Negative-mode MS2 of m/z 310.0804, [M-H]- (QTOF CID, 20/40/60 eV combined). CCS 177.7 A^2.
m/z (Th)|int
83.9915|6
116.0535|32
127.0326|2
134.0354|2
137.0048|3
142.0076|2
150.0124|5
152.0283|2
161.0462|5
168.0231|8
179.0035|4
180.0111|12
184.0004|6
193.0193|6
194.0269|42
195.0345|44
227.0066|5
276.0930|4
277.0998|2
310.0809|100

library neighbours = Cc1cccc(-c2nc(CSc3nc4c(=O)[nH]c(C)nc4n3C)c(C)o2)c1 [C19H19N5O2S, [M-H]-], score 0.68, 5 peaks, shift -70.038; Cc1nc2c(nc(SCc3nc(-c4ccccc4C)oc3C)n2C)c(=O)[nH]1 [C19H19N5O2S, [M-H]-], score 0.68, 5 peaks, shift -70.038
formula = C12H17N5OS2
fragments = 195.0345 C7H7N4OS-; 168.0231 C6H6N3OS-; 150.0124 C6H4N3S-; 83.9915 C3H2NS-
smiles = CN(Cc1nccs1)C(=O)Nc1nnc(C(C)(C)C)s1
